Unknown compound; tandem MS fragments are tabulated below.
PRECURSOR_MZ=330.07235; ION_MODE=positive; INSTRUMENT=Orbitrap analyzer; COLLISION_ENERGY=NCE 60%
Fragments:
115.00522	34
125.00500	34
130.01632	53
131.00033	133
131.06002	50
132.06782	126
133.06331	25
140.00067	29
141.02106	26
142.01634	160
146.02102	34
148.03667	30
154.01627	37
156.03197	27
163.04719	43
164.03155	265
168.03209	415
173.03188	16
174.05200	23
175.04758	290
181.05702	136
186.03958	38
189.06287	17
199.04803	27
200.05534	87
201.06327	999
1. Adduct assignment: [M+H]+
2. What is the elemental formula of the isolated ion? C13H12ClF3N5+
3. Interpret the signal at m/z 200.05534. C9H7F3N2+
4. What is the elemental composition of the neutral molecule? C13H11ClF3N5
5. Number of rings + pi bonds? 9
6. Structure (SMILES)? FC(F)(F)c1ccnc(N2CC(Nc3ncc(Cl)cn3)C2)c1
